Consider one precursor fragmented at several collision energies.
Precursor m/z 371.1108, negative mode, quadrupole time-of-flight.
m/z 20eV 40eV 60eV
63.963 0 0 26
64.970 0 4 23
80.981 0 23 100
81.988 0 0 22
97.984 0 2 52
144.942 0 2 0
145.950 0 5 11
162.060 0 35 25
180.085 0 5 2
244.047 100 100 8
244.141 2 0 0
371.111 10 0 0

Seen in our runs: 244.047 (C10H14NO2S2-) tops the low-energy scan, 80.981 (C4HS-) tops the high-energy scan.
{"adduct": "[M-H]-", "fragments": "244.047 C10H14NO2S2-, 162.060 C6H12NO2S-, 145.950 C4H2O2S2-, 81.988 C4H2S-, 80.981 C4HS-, 64.970 HO2S-, 63.963 O2S-", "formula": "C16H24N2O4S2", "smiles": "CC1CCN(S(=O)(=O)c2ccc(C(=O)NCC3(C)COC3)s2)CC1"}
